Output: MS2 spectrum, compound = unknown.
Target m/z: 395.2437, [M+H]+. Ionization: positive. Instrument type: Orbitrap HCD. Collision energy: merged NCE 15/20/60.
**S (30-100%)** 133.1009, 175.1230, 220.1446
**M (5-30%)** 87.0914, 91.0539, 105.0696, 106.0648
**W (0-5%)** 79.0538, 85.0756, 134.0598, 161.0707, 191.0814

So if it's [M+H]+, the molecule itself is 395.2437 - 1.0073 = 394.2364 Da.
Accurate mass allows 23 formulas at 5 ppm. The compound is C23H30N4O2 (-1.1 ppm, 11 rings plus double bonds).
Which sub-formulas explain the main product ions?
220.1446 C12H18N3O+, loss of C11H13NO
175.1230 C11H15N2+, loss of C12H16N2O2
133.1009 C10H13+, loss of C13H18N4O2
106.0648 C7H8N+, loss of C16H23N3O2
105.0696 C8H9+, loss of C15H22N4O2
91.0539 C7H7+, loss of C16H24N4O2; benzyl/tropylium
87.0914 C4H11N2+, loss of C19H20N2O2
Fragments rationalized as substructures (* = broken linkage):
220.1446 *N1CCN(C(C(N)=O)c2ccccc2)CC1
175.1230 *C(c1ccccc1)N1CCN(*)CC1
133.1009 *Cc1c(C)cc(C)cc1C
91.0539 *C(*)c1ccccc1
So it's Cc1cc(C)c(CNC(=O)N2CCN(C(C(N)=O)c3ccccc3)CC2)c(C)c1, which fits C23H30N4O2.
